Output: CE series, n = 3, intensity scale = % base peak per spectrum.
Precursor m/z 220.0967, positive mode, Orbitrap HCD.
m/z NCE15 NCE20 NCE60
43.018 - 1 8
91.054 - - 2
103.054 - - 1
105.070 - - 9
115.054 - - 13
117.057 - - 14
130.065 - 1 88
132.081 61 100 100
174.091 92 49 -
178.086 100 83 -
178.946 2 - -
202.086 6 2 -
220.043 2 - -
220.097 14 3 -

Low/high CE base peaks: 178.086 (C10H12NO2+) / 132.081 (C9H10N+).
{"adduct": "[M+H]+", "formula": "C12H13NO3", "smiles": "CC(=O)N1Cc2ccccc2CC1C(=O)O"}
